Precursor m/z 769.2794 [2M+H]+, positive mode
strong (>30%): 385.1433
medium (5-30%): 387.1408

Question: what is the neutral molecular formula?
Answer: C17H24N2O6S
Question: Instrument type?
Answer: Bruker timsTOF Pro 2
Question: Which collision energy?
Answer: 20 eV
Question: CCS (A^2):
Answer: 264.6
